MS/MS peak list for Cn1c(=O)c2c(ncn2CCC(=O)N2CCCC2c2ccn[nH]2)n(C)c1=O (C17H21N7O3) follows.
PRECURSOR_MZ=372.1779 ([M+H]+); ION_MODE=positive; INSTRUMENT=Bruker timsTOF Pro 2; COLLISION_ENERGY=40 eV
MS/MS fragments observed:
strong (>30%): 121.077 [C7H9N2+] 178.062 [C8H8N3O2+] 181.073 [C7H9N4O2+] 193.073 [C8H9N4O2+] 235.083 [C10H11N4O3+]
medium (5-30%): 81.046 [C4H5N2+] 94.066 [C6H8N+] 123.056 138.103 [C7H12N3+] 174.103 [C10H12N3+] 192.114 [C10H14N3O+] 207.051
weak (<5%): 109.077 [C6H9N2+] 119.061 [C7H7N2+] 124.051 [C5H6N3O+] 150.067 [C7H8N3O+] 207.088 [C9H11N4O2+]
